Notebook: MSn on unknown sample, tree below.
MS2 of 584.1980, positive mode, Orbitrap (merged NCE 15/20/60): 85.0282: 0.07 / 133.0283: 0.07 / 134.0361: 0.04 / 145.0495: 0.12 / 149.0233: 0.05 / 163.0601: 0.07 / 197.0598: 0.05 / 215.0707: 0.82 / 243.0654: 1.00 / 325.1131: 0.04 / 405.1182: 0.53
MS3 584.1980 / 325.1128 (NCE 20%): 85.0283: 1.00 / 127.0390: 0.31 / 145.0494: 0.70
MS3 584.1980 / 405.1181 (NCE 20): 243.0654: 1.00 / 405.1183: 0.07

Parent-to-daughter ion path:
C26H34NO14+, minus C6H13NO5 gives C20H21O9+
{"adduct": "[M+NH4]+", "formula": "C26H30O14", "name": "Mulberroside F", "smiles": "OCC1OC(Oc2cc(O)cc(-c3cc4ccc(OC5OC(CO)C(O)C(O)C5O)cc4o3)c2)C(O)C(O)C1O"}
